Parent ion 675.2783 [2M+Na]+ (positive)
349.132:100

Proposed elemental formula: C16H20F2N2O3. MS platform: Bruker timsTOF Pro 2. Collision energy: 20 eV. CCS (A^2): 246.7.
